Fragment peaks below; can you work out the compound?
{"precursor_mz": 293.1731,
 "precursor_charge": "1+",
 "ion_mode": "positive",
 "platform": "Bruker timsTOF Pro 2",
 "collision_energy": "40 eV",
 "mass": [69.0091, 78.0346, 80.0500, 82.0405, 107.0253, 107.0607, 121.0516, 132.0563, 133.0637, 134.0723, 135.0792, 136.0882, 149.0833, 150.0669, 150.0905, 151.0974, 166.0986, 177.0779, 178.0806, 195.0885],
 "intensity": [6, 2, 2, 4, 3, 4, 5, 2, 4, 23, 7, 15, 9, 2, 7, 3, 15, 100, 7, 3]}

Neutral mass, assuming [M+H]+: 293.1731 - 1.0073 = 292.1658 Da.
At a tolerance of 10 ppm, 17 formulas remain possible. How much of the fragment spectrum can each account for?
C10H21FN6O3 -0.3 ppm, 94%
C13H20N6O2 +3.6 ppm, 97%
C13H28N2OS2 +5.2 ppm, 48%
C8H21ClN10 +6.5 ppm, 79%
C10H21F5N4 -9.6 ppm, 45%
Tie-break: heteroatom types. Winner C13H20N6O2 (+3.6 ppm, RDBE 7); runner-up C10H21FN6O3 needs more element kinds.
With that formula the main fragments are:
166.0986 C8H12N3O+, loss of C5H9N3O
149.0833 C7H9N4+, loss of C6H12N2O2
136.0882 C7H10N3+, loss of C6H11N3O2
134.0723 C7H8N3+, loss of C6H13N3O2
69.0091 C2HN2O+, loss of C11H20N4O
Product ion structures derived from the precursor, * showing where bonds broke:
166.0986 *C1CCCn2nc(COC)nc21
149.0833 *Cc1nc2n(n1)CCCC2N*
136.0882 *Cc1nc2n(n1)CCCC2*
134.0723 *Cc1nc2n(n1)CCCC2*
Best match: COCc1nc2n(n1)CCCC2Nc1nc(C(C)C)no1 [C13H20N6O2]
A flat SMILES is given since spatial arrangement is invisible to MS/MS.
